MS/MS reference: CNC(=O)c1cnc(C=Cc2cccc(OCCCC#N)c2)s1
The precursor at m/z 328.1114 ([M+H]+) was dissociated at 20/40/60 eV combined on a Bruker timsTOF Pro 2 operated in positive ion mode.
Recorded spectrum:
(328.1120, 100)(C17H18N3O2S+) (297.0702, 17)(C16H13N2O2S+) (271.0907, 9)(C15H15N2OS+) (269.0747, 10)(C15H13N2OS+) (261.0689, 2)(C13H13N2O2S+) (260.0613, 3)(C13H12N2O2S+) (259.0541, 5)(C13H11N2O2S+) (231.0595, 15)(C12H11N2OS+) (204.0480, 9)(C11H10NOS+) (202.0328, 24)(C11H8NOS+) (201.0259, 5)(C11H7NOS+) (189.0247, 3) (186.0377, 7)(C11H8NS+) (174.0380, 33)(C10H8NS+) (173.0298, 5)(C10H7NS+) (131.0497, 3)(C9H7O+)
